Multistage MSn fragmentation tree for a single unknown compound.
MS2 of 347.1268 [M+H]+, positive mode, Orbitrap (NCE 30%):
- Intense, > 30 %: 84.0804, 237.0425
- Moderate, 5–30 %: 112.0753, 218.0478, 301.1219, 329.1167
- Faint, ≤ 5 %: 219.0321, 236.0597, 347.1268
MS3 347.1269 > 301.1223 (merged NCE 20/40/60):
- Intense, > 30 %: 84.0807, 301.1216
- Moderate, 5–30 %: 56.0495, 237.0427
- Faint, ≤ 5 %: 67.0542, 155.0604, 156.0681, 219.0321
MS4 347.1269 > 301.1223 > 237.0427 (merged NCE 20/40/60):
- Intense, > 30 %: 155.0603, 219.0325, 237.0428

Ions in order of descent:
C17H20ClN4O2+ -(CH2O2)-> C16H18ClN4+
Formula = C17H19ClN4O2
Smiles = c1ccc(Cl)c(-n2nc(C(=O)NC3CCCCNC3=O)cc2C)c1
